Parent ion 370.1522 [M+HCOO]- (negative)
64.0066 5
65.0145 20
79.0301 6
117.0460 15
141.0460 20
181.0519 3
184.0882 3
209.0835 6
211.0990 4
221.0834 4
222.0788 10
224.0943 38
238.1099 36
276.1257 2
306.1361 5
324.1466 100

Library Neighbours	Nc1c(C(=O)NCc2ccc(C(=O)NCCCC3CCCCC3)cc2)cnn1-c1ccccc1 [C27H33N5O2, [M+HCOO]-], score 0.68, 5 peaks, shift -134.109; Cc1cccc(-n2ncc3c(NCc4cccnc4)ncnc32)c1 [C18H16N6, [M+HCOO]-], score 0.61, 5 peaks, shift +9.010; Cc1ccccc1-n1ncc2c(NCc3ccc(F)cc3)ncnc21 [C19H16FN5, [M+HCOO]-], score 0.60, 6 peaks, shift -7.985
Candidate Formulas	C17H19N5O2 (+0.4 ppm), C12H22F3N5S (-2.5 ppm), C11H25Cl2N7 (-2.6 ppm), C12H19F4N5O (+4.4 ppm); 15 CHNOPSFCl formulas within 5 ppm
Formula	C17H19N5O2
Precursor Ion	C18H20N5O4-
Groups	alcohol, benzene ring, pyrazole, pyrimidine
Smiles	c1cccc(-n2ncc3c(NCC4(O)CCOC4)nc(C)nc32)c1
Instrument	Orbitrap ID-X, MSn scans merged into one pseudo-MS2
Collision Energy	merged NCE 15/20/40/60
